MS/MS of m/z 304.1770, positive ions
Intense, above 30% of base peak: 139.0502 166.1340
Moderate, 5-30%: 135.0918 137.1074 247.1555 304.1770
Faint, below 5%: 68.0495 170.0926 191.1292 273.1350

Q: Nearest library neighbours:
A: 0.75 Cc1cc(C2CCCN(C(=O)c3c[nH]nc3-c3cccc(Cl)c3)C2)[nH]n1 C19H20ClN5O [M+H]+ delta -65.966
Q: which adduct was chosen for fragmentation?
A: [M+H]+
Q: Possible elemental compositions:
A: C15H21N5O2 (+0.7 ppm), C15H29NOS2 (+2.2 ppm), C10H24F3N5S (-2.4 ppm); 9 CHNOPSFCl formulas within 5 ppm
Q: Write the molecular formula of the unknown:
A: C15H21N5O2
Q: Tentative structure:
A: Cc1nc(NC(=O)N(C)Cc2cnc(C(C)C)nc2)oc1C
Q: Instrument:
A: Orbitrap ID-X
Q: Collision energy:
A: 20% (normalized)
